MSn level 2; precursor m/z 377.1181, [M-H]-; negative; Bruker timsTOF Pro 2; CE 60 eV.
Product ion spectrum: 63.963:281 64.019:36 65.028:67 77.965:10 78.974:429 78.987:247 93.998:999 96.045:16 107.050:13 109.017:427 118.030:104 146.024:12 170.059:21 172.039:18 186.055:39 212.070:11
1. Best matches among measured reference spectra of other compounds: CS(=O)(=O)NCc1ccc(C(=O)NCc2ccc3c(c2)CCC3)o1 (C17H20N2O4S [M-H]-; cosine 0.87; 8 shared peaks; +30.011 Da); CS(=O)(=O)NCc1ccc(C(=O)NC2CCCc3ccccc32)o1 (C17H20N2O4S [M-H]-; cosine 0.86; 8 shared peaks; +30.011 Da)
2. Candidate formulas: C18H22N2O5S (+1.1 ppm), C17H24ClFO6 (+2.2 ppm), C11H25ClF2N6S2 (+4.0 ppm), C10H18F4N6O5 (-5.6 ppm), C18H29Cl2O2P (-7.5 ppm); 132 CHNOPSFCl formulas within 10 ppm
3. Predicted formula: C18H22N2O5S
4. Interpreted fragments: 109.017 C5H3NO2-; 93.998 CH4NO2S-; 78.974 HNO2S-
5. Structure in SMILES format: c1(C(=O)NC(c2ccc(OC)cc2)C2CC2)ccc(CNS(C)(=O)=O)o1
